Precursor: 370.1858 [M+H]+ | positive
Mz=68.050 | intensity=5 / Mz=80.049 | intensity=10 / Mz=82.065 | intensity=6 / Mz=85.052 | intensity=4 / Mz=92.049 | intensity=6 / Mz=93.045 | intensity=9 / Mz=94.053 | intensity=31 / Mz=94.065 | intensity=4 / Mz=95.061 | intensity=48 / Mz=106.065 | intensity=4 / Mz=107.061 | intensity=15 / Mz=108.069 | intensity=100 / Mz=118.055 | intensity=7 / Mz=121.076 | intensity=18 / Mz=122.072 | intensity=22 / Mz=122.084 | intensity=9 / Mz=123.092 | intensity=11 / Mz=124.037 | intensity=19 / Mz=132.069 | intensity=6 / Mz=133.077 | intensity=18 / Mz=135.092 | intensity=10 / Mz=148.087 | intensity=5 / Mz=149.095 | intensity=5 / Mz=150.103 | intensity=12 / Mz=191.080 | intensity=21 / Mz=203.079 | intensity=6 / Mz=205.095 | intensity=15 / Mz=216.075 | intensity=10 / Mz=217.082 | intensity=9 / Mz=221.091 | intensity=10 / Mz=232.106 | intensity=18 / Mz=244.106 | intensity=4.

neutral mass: 369.1776
formula: C17H22F3N5O
precursor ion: C17H23F3N5O+
fragments: 232.106 C10H13F3N3+; 205.095 C9H12F3N2+; 191.080 C8H10F3N2+; 133.077 C8H9N2+; 122.072 C6H8N3+; 121.076 C7H9N2+; 107.061 C6H7N2+; 95.061 C5H7N2+
smiles: Cc1ccnc(CN2CCOCC2c2c(C)nn(CC(F)(F)F)c2C)n1
instrument: Bruker timsTOF Pro 2
collision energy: 60 eV
ccs: 177.7
